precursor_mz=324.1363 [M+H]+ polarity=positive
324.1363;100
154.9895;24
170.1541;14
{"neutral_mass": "323.1288", "formula": "C17H22ClNO3", "precursor_ion": "C17H23ClNO3+", "fragments": "170.1541 C10H20NO+, 154.9895 C7H4ClO2+", "smiles": "O=C(c1ccc(O)c(Cl)c1)N1CCC(C2CCOCC2)CC1", "instrument": "Orbitrap ID-X", "collision_energy": "NCE 20"}
